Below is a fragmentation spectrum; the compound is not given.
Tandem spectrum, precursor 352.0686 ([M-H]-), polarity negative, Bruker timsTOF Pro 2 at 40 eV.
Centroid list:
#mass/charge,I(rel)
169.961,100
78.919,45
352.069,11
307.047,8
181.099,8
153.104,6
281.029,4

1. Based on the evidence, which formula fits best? C15H20BrN3O2
2. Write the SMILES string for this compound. CC(C(N)=O)N1CCC(C(=O)Nc2ccc(Br)cc2)CC1
